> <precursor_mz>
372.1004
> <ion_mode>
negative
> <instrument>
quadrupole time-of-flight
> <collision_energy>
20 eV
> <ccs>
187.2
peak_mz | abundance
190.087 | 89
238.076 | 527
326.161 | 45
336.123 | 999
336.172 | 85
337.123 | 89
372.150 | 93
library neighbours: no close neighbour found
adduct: [M+Cl]-
neutral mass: 337.1306
formula: C15H20ClN5O2
smiles: CCc1n[nH]c(C(=O)NC2CCCC2Oc2cnn(C)c2)c1Cl
